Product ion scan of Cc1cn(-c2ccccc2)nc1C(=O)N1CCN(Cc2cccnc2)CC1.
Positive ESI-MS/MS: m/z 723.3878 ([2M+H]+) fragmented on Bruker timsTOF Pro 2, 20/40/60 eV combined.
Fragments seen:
185.069: 41 C11H9N2O+ | 269.143: 59 | 362.199: 100 C21H24N5O+
Collision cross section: 262.5
